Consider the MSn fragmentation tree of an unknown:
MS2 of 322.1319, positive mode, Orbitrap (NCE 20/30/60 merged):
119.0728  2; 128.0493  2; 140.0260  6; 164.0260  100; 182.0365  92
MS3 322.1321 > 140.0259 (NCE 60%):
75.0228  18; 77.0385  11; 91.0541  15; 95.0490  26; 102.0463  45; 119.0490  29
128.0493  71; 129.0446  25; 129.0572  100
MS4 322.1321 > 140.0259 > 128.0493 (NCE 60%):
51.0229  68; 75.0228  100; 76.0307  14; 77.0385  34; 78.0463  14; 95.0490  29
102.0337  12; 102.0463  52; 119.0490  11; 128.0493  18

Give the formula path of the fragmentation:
C16H21ClN3O2+ -(C9H14N2O2)-> C7H7ClN+
adduct: [M+H]+
formula: C16H20ClN3O2
smiles: CCNc1ccc(Cl)cc1C(=O)N1CCN(C2CC2)C(=O)C1
